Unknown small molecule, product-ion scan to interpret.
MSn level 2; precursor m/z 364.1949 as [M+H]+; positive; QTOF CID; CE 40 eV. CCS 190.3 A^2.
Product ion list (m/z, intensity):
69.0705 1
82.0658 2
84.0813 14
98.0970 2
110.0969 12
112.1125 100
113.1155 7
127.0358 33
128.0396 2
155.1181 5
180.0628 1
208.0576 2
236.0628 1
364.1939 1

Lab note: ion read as [M+H]+, so M = 364.1949 - 1.0073 = 363.1876 Da.
Accurate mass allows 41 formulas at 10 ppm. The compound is C18H23F2N5O (+1.5 ppm, 9 rings plus double bonds).
Explaining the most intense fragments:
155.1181 C8H15N2O+, loss of C10H9F2N3
127.0358 C7H5F2+, loss of C11H19N5O
112.1125 C7H14N+, loss of C11H10F2N4O
110.0969 C7H12N+, loss of C11H12F2N4O
84.0813 C5H10N+, loss of C13H14F2N4O; tetrahydropyridinium (piperidine type)
Fragment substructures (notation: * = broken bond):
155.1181 *C(=O)NC1CCN(CC)CC1
127.0358 *Cc1ccc(F)cc1F
112.1125 *C1CCN(CC)CC1
110.0969 *C1CCN(CC)CC1
Identified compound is 1-[(2,4-difluorophenyl)methyl]-N-(1-ethylpiperidin-4-yl)-5-methyl-1H-1,2,3-triazole-4-carboxamide; C18H23F2N5O; CCN1CCC(NC(=O)c2nnn(Cc3ccc(F)cc3F)c2C)CC1
